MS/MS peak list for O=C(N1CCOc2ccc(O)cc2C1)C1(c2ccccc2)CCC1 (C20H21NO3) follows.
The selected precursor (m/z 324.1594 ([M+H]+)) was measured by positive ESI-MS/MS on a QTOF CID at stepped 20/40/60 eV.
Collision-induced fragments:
77.039 <0.031> "C6H5+"
91.055 <0.298> "C7H7+"
103.055 <0.331> "C8H7+"
115.055 <0.066> "C9H7+"
116.062 <0.058> "C9H8+"
117.070 <0.134> "C9H9+"
129.070 <0.052> "C10H9+"
131.086 <1.000> "C10H11+"
166.087 <0.024> "C9H12NO2+"
174.092 <0.049> "C11H12NO+"
202.123 <0.197> "C13H16NO+"
324.160 <0.082> "C20H22NO3+"
